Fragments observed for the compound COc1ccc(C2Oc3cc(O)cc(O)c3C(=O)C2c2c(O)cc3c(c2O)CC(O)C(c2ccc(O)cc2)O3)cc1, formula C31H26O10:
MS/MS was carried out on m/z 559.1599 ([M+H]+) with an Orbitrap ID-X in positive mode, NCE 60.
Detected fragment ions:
below 5%	149.0597 [C9H9O2+]
5-30%	107.0491 [C7H7O+], 121.0648 [C8H9O+], 135.0441 [C8H7O2+], 163.0391 [C9H7O3+], 241.0861 [C15H13O3+], 269.0811 [C16H13O4+]
above 30% of base peak	153.0182 [C7H5O4+]
